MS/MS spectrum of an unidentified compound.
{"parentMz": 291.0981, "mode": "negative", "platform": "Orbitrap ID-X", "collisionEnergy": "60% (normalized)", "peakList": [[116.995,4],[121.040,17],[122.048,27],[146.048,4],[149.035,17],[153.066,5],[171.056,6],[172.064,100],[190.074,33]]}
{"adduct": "[M-H]-", "formula": "C14H16N2O5", "smiles": "COc1ccc(NC(C)=O)c(NC(=O)C2CC2C(=O)O)c1"}
